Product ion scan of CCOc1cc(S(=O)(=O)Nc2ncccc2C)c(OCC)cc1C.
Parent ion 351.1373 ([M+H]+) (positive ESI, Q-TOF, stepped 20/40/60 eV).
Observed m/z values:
[
{351.138, 100%}
{151.076, 79%}
{179.107, 36%}
{199.043, 29%}
{123.044, 29%}
{139.040, 27%}
{136.052, 20%}
{180.114, 18%}
{108.064, 18%}
{124.052, 18%}
{91.054, 17%}
{195.102, 15%}
{171.012, 15%}
{111.044, 14%}
{105.070, 13%}
{95.086, 13%}
]
